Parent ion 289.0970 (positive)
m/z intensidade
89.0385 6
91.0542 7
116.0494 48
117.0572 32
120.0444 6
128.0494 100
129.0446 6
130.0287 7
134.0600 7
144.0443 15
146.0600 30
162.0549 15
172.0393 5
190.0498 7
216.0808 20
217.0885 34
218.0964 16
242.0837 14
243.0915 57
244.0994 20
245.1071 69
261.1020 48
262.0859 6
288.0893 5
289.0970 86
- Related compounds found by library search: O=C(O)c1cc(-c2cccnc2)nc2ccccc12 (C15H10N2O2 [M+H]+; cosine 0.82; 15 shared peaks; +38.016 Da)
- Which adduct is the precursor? [M+H]+
- Which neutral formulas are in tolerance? C18H12N2O2 (-0.5 ppm), C12H17ClF4O (-2.4 ppm), C9H18ClFN2O5 (+3.1 ppm); 25 CHNOPSFCl formulas within 5 ppm
- What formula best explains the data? C18H12N2O2
- Canonical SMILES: O=C(O)c1cc(-c2c[nH]c3ccccc23)nc2ccccc12
- MS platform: Orbitrap ID-X
- Energy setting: NCE 60%
